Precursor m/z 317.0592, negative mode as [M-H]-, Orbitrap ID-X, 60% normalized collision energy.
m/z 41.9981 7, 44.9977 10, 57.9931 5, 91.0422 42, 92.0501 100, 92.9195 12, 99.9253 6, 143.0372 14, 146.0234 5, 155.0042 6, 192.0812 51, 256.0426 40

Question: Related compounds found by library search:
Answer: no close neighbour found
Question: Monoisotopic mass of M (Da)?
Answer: 318.0674
Question: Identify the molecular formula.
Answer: C15H14N2O4S
Question: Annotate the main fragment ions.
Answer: 256.0426 C14H10NO2S-; 155.0042 C6H5NO2S-; 92.0501 C6H6N-; 91.0422 C6H5N-; 57.9931 CNO2-; 44.9977 CHO2-; 41.9981 CNO-
Question: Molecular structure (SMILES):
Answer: O=C(C=Cc1cccc(S(=O)(=O)Nc2ccccc2)c1)NO
Question: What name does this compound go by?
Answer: Belinostat
